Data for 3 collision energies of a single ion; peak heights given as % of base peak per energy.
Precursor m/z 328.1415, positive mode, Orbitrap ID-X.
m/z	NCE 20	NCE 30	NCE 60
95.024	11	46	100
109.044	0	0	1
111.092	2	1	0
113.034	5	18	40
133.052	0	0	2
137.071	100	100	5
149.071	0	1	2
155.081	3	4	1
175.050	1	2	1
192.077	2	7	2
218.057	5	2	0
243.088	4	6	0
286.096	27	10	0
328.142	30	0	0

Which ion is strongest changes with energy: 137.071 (C7H9N2O+) at the low end, 95.024 (C4H3N2O+) at the high end.
Question: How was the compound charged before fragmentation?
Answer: [M+H]+
Question: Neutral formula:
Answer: C16H17N5O3
Question: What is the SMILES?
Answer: COc1cccc(-c2nnc(NC(=O)c3ccnn3C(C)C)o2)c1
